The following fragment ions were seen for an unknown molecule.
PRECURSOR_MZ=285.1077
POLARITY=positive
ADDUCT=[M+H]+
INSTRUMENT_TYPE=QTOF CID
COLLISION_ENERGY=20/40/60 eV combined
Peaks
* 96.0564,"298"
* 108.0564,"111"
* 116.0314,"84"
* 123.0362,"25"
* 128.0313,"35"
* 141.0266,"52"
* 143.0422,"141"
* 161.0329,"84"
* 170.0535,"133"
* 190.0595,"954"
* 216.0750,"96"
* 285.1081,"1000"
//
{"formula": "C11H11F3N6", "smiles": "c1nc(C2CN(c3nc(C)cc(C(F)(F)F)n3)C2)n[nH]1"}
